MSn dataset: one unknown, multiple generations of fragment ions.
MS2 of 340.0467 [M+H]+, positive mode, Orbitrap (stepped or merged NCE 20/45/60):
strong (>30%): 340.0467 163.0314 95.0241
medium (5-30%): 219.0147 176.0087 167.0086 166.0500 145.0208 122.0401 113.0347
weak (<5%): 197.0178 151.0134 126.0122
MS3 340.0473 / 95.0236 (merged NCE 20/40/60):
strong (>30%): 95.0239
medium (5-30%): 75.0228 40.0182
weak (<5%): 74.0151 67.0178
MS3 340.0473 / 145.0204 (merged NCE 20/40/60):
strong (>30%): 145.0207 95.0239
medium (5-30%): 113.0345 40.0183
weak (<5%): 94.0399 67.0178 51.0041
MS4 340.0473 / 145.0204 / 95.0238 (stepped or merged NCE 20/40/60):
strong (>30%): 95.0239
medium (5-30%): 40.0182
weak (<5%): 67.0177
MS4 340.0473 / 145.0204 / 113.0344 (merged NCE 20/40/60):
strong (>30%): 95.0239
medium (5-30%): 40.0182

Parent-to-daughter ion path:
C13H9F3N5OS+, minus C9H6F3N3S gives C4H3N2O+
C13H9F3N5OS+, minus C8H6FN3S gives C5H3F2N2O+, minus CF2 gives C4H3N2O+
Q: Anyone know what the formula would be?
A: C13H8F3N5OS
Q: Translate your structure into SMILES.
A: C(F)(F)n1ccc(C(=O)Nc2nc(-c3ccc(F)cc3)ns2)n1
